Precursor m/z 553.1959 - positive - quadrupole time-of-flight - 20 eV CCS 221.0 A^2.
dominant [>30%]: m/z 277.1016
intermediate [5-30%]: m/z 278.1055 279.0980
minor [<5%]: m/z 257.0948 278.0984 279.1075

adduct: [2M+H]+
neutral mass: 276.0944
formula: C11H17FN2O3S
